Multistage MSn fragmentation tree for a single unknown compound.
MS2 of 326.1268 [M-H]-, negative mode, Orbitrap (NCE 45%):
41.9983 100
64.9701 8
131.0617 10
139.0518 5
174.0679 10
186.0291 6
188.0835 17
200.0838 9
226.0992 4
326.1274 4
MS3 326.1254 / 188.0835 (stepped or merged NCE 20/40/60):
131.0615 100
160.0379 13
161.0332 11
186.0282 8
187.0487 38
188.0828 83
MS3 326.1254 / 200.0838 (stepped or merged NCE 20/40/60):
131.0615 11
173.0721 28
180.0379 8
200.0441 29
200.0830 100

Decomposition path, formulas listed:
C16H16N5O3-, minus C6H6N2O2 gives C10H10N3O-
C16H16N5O3-, minus C5H6N2O2 gives C11H10N3O-
Write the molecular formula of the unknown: C16H17N5O3. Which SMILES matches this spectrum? CN1C(=O)NC2(CCN(C(=O)c3ccc4c(c3)ncn4C)C2)C1=O.
